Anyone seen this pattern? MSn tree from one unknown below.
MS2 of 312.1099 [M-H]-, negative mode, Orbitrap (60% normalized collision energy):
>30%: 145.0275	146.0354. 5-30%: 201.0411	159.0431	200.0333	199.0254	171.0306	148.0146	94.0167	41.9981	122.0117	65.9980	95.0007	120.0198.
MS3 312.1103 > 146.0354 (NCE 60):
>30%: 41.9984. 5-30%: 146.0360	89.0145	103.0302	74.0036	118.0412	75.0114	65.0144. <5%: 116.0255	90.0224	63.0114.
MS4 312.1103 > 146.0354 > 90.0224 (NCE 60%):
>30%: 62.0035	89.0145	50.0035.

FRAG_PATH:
C15H14N5O3- -(C8H10N2O2)-> C7H4N3O- -(C2H2NO)-> C5H2N2-
{"formula": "C15H15N5O3", "smiles": "O=C(c1cc2c(=O)nc[nH]c2cn1)N1CCN(C2CC2)C(=O)C1"}
